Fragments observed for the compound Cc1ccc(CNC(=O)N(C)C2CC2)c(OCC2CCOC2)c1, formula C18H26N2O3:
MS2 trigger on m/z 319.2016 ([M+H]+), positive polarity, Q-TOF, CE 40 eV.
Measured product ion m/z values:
{"data": {"83.050": [20, "C5H7O+"], "98.061": [19, "C5H8NO+"], "105.071": [16, "C8H9+"], "135.081": [100, "C9H11O+"], "159.081": [18, "C11H11O+"], "161.096": [33, "C11H13O+"], "172.089": [40, "C12H12O+"], "187.112": [30, "C13H15O+"]}}
